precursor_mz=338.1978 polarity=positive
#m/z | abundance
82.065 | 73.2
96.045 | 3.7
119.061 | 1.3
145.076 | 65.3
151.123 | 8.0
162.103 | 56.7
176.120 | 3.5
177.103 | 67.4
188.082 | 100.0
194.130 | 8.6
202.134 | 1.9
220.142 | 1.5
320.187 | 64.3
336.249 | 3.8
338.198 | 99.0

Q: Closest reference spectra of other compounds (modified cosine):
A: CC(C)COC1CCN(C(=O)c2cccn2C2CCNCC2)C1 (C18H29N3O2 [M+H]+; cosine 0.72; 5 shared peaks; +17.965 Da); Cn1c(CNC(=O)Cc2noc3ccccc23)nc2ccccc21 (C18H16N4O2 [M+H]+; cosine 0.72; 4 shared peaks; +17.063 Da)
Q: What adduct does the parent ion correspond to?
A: [M+H]+
Q: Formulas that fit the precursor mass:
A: C19H23N5O (+0.8 ppm), C18H27NO5 (+4.7 ppm), C14H29FN3O3P (-7.5 ppm), C19H28FNOS (+8.8 ppm); 23 CHNOPSFCl formulas within 10 ppm
Q: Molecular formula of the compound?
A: C19H23N5O
Q: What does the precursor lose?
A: H2O (water) to 320.187
Q: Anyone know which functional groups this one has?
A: amide; secondary amine; benzene ring; piperidine; imidazole
Q: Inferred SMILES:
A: CC(NC(=O)c1cccn1C1CCNCC1)c1nc2ccccc2[nH]1
Q: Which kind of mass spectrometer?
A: Bruker timsTOF Pro 2
Q: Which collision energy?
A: 20 eV
Q: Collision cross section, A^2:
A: 186.1
